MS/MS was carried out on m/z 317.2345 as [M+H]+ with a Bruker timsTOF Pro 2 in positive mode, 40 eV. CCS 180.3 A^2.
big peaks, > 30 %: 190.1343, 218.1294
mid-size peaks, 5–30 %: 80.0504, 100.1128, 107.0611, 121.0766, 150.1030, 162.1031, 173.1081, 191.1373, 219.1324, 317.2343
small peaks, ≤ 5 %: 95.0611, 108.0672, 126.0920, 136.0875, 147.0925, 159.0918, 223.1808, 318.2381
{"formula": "C18H28N4O", "smiles": "Nc1cc(CN2CCCC(C(=O)N3CCCCCC3)C2)ccn1", "name": "4-{[3-(azepane-1-carbonyl)piperidin-1-yl]methyl}pyridin-2-amine"}
